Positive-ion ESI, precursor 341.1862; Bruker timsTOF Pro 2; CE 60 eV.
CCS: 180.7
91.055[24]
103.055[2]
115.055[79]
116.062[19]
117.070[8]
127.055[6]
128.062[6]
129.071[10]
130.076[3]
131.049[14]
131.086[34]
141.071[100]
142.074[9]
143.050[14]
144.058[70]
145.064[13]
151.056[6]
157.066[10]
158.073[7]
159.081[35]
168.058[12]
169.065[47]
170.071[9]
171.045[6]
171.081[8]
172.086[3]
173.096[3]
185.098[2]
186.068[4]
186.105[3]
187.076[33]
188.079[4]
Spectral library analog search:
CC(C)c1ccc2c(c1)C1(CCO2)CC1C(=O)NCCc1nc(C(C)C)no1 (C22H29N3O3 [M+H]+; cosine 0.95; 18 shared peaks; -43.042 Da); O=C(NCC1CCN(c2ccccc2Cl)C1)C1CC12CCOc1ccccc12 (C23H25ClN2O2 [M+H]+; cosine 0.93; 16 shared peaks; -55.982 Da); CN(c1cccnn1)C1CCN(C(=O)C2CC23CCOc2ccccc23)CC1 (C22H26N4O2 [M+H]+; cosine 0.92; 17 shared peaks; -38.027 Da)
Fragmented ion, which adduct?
[M+H]+
Neutral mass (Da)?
340.1787
Formula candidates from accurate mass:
C20H24N2O3 (+0.7 ppm), C12H29ClN6OS (-6.7 ppm), C16H30ClFO4 (-8.1 ppm); 43 CHNOPSFCl formulas within 10 ppm
State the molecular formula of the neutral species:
C20H24N2O3
Fragment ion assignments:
187.076 C12H11O2+, 169.065 C12H9O+, 159.081 C11H11O+, 144.058 C10H8O+, 141.071 C11H9+, 131.086 C10H11+, 115.055 C9H7+, 91.055 C7H7+
Report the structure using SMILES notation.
CC(C)c1ccc2c(c1)C1(CCO2)CC1C(=O)N(C)Cc1ccon1
